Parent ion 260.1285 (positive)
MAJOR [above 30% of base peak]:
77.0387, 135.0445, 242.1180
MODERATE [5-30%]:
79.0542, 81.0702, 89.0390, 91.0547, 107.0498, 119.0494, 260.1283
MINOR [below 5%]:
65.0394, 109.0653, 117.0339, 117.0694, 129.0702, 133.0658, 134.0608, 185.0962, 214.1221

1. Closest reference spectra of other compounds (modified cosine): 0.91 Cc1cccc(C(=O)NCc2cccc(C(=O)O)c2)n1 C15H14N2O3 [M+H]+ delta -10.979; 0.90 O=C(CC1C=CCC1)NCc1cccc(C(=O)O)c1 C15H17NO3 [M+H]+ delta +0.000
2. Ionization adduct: [M+H]+
3. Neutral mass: 259.1208
4. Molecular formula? C15H17NO3
5. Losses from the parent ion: H2O (water) to 242.1180
6. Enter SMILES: O=C(O)c1cccc(CNC(=O)C2CC2C2CC2)c1
7. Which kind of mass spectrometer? Bruker timsTOF Pro 2
8. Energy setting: 20/40/60 eV combined
9. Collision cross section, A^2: 161.6
